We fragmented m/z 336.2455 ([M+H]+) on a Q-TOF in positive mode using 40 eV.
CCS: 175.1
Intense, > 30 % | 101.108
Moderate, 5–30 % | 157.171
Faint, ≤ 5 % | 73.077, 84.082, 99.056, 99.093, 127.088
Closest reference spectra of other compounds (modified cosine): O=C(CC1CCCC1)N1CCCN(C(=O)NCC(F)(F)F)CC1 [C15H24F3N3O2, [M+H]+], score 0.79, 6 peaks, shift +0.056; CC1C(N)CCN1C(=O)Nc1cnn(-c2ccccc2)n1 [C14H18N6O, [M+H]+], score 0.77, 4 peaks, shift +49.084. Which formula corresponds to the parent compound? C19H30FN3O. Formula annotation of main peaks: 157.171 C9H21N2+, 127.088 C6H11N2O+, 101.108 C5H13N2+. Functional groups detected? tertiary amine, urea, benzene ring, aryl fluoride. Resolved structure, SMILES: CC(Cc1ccc(F)cc1)NC(=O)N1CCCN(C(C)(C)C)CC1.
